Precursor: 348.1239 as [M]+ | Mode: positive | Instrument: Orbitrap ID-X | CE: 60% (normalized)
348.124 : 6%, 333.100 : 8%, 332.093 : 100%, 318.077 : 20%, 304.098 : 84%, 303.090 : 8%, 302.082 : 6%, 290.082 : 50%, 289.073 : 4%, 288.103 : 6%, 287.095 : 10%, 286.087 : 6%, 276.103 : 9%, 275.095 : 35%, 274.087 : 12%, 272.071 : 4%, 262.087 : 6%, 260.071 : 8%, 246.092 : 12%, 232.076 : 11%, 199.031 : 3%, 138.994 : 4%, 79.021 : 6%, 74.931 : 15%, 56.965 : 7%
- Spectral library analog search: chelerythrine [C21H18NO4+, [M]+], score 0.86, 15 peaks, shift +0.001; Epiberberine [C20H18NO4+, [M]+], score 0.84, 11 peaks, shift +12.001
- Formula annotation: C21H18NO4+
- Assign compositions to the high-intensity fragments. 332.093 C20H14NO4+; 304.098 C19H14NO3+; 290.082 C18H12NO3+
- NPClassifier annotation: Alkaloids > Tyrosine alkaloids
- Which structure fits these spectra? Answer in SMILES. O1COc2cc3c(ccc4c5cc(OC)c(OC)cc5c[n+](C)c34)cc21
- Chemical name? Nitidine
- In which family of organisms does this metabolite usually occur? Rutaceae
